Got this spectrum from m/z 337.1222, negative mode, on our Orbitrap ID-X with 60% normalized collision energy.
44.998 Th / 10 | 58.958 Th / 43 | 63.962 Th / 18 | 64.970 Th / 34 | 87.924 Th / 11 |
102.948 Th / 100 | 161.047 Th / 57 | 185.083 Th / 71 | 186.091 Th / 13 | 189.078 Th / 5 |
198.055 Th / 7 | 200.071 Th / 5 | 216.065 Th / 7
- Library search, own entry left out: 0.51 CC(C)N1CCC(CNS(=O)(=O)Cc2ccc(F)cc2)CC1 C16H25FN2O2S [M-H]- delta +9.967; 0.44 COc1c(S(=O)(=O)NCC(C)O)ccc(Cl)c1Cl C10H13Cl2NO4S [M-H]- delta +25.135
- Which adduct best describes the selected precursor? [M-H]-
- Monoisotopic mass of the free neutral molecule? 338.1300
- Formula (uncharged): C16H22N2O4S
